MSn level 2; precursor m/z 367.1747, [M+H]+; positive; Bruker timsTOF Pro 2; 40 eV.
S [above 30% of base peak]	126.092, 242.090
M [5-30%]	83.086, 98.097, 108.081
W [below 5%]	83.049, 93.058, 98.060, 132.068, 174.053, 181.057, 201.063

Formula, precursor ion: C18H22F3N4O+
How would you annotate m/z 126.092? C7H12NO+
What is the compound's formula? C18H21F3N4O
Name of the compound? (2S,4S)-2-methyl-N-{3-methyl-1-[3-(trifluoromethyl)phenyl]-1H-pyrazol-5-yl}piperidine-4-carboxamide
2D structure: c1(C(F)(F)F)cccc(-n2nc(C)cc2NC(=O)C2CCNC(C)C2)c1
